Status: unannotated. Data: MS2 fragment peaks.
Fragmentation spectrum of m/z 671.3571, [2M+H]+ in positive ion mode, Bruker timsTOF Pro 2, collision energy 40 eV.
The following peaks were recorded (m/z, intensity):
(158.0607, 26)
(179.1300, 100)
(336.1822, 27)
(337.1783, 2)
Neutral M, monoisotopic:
335.1746
Give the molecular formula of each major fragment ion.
336.1822 C19H22N5O+, 179.1300 C9H15N4+, 158.0607 C10H8NO+
Neutral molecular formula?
C19H21N5O
Candidate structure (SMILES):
Cc1[nH]c2ccccc2c1C(=O)N1CCC(Nc2cccnn2)CC1
Compound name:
N-[1-(2-methyl-1H-indole-3-carbonyl)piperidin-4-yl]pyridazin-3-amine
